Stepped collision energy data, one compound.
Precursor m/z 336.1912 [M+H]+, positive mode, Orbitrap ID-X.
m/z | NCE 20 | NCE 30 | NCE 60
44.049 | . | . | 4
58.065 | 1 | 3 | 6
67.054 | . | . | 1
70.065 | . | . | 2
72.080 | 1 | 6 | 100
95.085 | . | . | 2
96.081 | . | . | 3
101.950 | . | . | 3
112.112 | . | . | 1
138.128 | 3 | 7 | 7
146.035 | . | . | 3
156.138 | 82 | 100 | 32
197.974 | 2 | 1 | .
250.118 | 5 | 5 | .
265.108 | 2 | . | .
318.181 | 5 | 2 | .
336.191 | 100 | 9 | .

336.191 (C17H26N3O4+) dominates at low energy and 72.080 (C4H10N+) at high energy.
Q: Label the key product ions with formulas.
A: 156.138 C9H18NO+; 72.080 C4H10N+
Q: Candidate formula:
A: C17H25N3O4
Q: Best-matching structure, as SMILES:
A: Cc1c(NC(=O)C(C)N2CCCC(C(C)O)C2)cccc1[N+](=O)[O-]
